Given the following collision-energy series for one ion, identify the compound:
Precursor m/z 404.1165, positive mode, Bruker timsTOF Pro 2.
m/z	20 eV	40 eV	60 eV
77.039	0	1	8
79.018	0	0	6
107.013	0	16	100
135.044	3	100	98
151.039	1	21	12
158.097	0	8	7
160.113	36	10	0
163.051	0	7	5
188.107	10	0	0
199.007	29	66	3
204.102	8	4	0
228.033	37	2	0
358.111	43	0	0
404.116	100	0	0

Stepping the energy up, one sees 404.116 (C20H22NO6S+) lose its lead to 107.013 (C6H3O2+).
- PRECURSOR_TYPE: [M+H]+
- For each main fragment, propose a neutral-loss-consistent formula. 358.111 C19H20NO4S+, 228.033 C9H10NO4S+, 199.007 C8H7O4S+, 188.107 C12H14NO+, 160.113 C11H14N+, 135.044 C8H7O2+, 107.013 C6H3O2+
- Determine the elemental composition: C20H21NO6S
- Structure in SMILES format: O=C(O)C1(c2ccccc2)CCN(S(=O)(=O)c2ccc3c(c2)OCCO3)CC1
